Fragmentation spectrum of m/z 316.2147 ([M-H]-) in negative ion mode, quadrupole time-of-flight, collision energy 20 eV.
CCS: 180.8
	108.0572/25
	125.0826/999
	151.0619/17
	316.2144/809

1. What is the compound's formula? C17H27N5O
2. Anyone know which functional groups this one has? urea
3. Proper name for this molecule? 1-[(adamantan-2-yl)methyl]-3-[1-(5-methyl-4H-1,2,4-triazol-3-yl)ethyl]urea
4. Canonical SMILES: Cc1nnc(C(C)NC(=O)NCC2C3CC4CC(C3)CC2C4)[nH]1
